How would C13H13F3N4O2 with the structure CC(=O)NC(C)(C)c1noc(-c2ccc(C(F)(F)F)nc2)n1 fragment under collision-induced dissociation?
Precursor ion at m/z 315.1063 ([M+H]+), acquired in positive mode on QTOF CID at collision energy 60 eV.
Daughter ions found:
75.0044 [2], 96.0252 [18], 126.0158 [20], 127.0230 [14], 146.0221 [100], 155.0184 [11], 168.0372 [4], 174.0172 [13], 196.0321 [4]
Collision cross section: 170.1
